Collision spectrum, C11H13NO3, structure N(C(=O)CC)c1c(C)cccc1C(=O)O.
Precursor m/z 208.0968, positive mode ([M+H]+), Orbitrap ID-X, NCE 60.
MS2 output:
53.0384:3 57.0333:14[C3H5O+] 77.0384:7[C6H5+] 79.0540:100[C6H7+] 95.0490:33[C6H7O+] 96.0442:3 106.0649:95[C7H8N+] 134.0599:45[C8H8NO+]
